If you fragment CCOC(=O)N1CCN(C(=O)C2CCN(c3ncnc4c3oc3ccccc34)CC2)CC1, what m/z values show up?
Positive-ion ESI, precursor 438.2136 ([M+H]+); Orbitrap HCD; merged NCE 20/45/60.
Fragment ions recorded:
strong (>30%): 438.2132 [C23H28N5O4+] 280.1080 [C16H14N3O2+] 252.1130 [C15H14N3O+] 198.0660 [C11H8N3O+]
medium (5-30%): 366.1917 [C20H24N5O2+] 224.0819 [C13H10N3O+]
weak (<5%): 181.1336 [C10H17N2O+] 87.0916 [C4H11N2+]
